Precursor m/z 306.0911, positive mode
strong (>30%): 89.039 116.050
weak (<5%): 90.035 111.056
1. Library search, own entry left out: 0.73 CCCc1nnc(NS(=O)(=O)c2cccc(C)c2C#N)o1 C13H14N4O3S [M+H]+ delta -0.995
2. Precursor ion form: [M+H]+
3. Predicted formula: C14H15N3O3S
4. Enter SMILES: c1cc(CS(=O)(=O)Nc2cc(C(C)C)on2)ccc1C#N
5. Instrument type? Bruker timsTOF Pro 2
6. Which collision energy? 60 eV
7. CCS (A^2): 166.7
